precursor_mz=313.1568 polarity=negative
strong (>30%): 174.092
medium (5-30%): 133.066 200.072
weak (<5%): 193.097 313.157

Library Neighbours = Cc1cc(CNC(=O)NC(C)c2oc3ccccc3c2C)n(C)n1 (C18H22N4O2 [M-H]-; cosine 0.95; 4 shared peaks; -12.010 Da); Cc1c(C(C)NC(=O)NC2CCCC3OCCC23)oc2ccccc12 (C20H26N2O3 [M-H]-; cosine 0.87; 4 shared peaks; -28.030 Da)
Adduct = [M-H]-
Neutral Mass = 314.1630
Formula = C18H22N2O3
Fragments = 200.072 C12H10NO2-, 174.092 C11H12NO-, 133.066 C9H9O-
Smiles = Cc1c(C(C)NC(=O)NC2C=CC(CO)C2)oc2ccccc12
Instrument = Bruker timsTOF Pro 2
Collision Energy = 20 eV
Ccs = 182.0
